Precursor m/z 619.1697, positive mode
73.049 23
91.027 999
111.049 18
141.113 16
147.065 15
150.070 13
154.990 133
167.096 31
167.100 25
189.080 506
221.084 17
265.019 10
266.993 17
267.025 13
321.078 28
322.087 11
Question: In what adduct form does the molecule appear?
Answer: [2M+Na]+
Question: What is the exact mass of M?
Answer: 298.0900
Question: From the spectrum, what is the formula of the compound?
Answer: C12H15FN4O2S
Question: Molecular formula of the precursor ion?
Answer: C24H30F2N8NaO4S2+
Question: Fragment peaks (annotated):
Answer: 91.027 C3H4N2Na+
Question: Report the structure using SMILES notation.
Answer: CCCNc1cccc(F)c1NS(=O)(=O)c1c[nH]cn1
Question: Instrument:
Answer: Bruker timsTOF Pro 2
Question: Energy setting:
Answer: 60 eV
Question: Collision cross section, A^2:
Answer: 228.6
